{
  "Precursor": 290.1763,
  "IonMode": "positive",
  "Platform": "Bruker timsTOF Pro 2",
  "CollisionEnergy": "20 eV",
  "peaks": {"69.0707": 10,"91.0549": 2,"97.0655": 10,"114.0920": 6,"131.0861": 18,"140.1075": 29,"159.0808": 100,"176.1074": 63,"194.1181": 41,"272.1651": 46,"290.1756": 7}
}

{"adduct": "[M+H]+", "formula": "C17H23NO3", "smiles": "c1cccc(CC(C(=O)O)C(C)NC(=O)C2CCCC2)c1", "name": "2-benzyl-3-(cyclopentylformamido)butanoic acid"}
